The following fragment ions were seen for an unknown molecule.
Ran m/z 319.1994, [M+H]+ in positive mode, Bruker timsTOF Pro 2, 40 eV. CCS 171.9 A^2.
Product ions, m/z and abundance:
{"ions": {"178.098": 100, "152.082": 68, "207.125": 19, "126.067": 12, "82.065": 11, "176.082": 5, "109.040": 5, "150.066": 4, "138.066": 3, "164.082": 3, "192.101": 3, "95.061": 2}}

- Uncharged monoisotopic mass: 318.1917
- Calculated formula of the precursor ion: C14H23N8O+
- Major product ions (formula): 207.125 C10H15N4O+; 178.098 C9H12N3O+; 176.082 C9H10N3O+; 152.082 C7H10N3O+; 150.066 C7H8N3O+; 126.067 C5H8N3O+; 109.040 C5H5N2O+; 82.065 C5H8N+
- What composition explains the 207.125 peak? C10H15N4O+
- Neutral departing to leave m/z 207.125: C4H8N4
- What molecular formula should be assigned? C14H22N8O
- Double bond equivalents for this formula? 8
- Structural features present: methoxy, tertiary amine, aniline nitrogen, piperazine, pyrimidine
- Candidate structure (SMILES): CCCn1nnnc1CN1CCN(c2nccc(OC)n2)CC1
